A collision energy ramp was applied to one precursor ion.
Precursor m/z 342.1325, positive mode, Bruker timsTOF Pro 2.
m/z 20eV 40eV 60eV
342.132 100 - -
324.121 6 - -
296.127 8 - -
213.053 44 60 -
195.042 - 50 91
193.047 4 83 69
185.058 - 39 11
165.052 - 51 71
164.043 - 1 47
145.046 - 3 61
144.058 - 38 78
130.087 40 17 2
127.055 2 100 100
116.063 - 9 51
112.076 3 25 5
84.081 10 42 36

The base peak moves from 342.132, C17H19F3NO3+, at the lowest energy to 127.055, C10H7+, at the highest.
1. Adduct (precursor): [M+H]+
2. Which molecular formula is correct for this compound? C17H18F3NO3
3. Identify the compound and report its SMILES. CC1(C(=O)O)CCN(C(=O)C2CC2c2ccc(C(F)(F)F)cc2)C1
